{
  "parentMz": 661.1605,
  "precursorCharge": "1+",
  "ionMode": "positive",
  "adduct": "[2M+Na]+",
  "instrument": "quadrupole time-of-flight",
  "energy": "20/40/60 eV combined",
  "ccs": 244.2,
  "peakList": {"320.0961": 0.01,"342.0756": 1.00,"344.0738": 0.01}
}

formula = C16H14FNO5
